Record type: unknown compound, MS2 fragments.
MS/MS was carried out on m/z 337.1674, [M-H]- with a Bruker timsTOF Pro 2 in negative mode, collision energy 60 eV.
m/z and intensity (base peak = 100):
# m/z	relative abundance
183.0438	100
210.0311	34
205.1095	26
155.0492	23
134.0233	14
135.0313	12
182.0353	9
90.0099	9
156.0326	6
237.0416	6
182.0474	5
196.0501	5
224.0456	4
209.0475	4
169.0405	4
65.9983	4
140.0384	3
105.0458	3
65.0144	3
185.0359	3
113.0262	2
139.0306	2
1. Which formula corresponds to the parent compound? C19H22N4O2
2. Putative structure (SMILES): CC(C)CCN(C(=O)c1c[nH]n2c1nc(=O)c1ccccc12)C1CC1
